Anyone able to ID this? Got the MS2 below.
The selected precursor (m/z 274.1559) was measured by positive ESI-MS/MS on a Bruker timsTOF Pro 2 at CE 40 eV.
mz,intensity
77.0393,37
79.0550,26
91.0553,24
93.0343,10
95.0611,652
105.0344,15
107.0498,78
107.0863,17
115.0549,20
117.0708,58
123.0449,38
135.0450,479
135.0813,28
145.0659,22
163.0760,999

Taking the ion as [M+H]+, the neutral mass is 274.1559 - 1.0073 = 273.1486 Da.
With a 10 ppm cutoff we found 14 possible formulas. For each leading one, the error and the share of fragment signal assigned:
C8H19N9S +0.8 ppm, 97%
C12H20FN3O3 -0.9 ppm, 100%
C7H21ClFN7O +2.2 ppm, 92%
C15H19N3O2 +3.3 ppm, 100%
C10H20ClN7 +6.4 ppm, 97%
Coverage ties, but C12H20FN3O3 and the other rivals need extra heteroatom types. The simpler C15H19N3O2 is right (+3.3 ppm; RDBE 8).
Reading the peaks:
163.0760 C10H11O2+, loss of C5H9N3
135.0450 C8H7O2+, loss of C7H13N3
117.0708 C9H9+, loss of C6H11N3O2
107.0498 C7H7O+, loss of C8H13N3O
95.0611 C5H7N2+, loss of C10H13NO2
Which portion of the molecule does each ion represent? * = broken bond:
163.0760 *Cc1cccc2c1OCCCO2
95.0611 *Cc1c[nH]nc1C
Identity: [(3,4-dihydro-2H-1,5-benzodioxepin-6-yl)methyl][(3-methyl-1H-pyrazol-4-yl)methyl]amine, C15H19N3O2, structure Cc1n[nH]cc1CNCc1cccc2c1OCCCO2.
